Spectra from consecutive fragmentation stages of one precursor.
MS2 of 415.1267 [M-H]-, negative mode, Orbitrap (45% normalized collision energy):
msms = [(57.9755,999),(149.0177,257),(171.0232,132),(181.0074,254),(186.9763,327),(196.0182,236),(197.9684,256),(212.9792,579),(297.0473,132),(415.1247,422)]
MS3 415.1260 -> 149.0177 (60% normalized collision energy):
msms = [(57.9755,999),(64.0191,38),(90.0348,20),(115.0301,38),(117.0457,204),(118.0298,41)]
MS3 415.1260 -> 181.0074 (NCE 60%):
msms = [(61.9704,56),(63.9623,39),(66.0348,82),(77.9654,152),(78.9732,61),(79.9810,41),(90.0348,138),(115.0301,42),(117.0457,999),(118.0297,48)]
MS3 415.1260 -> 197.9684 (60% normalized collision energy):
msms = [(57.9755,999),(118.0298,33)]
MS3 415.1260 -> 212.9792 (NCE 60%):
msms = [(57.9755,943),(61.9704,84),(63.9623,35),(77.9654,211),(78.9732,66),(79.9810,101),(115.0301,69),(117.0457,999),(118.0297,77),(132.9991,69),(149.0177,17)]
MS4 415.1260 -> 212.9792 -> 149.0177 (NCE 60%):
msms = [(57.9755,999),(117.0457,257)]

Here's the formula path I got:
C20H23N4O2S2- -(C13H18N2O2S)-> C7H5N2S-
C20H23N4O2S2- -(C13H19N3)-> C7H4NO2S2-
C20H23N4O2S2- -(C13H18N2)-> C7H5N2O2S2- -(O2S)-> C7H5N2S-
Give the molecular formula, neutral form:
C20H24N4O2S2
Write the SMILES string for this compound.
NS(=O)(=O)c1ccc(NC(=S)N2CCN(CC=Cc3ccccc3)CC2)cc1
